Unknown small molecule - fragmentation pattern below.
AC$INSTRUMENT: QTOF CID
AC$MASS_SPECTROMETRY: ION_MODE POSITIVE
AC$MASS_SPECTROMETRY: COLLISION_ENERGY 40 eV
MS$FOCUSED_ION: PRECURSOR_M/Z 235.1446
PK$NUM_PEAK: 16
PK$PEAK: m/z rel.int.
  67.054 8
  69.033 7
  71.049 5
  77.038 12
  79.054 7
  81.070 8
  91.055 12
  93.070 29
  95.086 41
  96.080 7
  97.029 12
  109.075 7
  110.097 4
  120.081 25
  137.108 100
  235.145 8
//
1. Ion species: [M+H-NH3]+
2. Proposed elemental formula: C13H21N3O2
3. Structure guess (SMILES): NC1(c2noc(C3CCOC3)n2)CCCCCC1
